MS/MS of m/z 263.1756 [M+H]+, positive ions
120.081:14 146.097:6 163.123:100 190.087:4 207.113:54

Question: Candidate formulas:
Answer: C15H22N2O2 (+0.7 ppm), C8H22N8S (-1.9 ppm), C12H23FN2O3 (-3.6 ppm), C10H23ClN6 (+4.0 ppm)
Question: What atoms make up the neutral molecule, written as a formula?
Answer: C15H22N2O2
Question: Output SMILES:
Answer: C1NCCN(C(=O)OC(C)(C)C)C1c1ccccc1
Question: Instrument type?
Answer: Orbitrap ID-X
Question: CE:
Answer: NCE 20%
